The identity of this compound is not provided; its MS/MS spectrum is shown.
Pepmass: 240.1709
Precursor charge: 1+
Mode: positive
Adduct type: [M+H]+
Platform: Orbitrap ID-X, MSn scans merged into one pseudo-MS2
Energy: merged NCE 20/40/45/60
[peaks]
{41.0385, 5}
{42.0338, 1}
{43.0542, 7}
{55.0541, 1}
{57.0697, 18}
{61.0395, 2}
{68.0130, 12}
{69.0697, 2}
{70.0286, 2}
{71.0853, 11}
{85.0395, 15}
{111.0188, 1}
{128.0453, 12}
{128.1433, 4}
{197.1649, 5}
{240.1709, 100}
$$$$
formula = C12H21N3O2
smiles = CCCCCCCCNc1cc(=O)[nH]c(=O)[nH]1
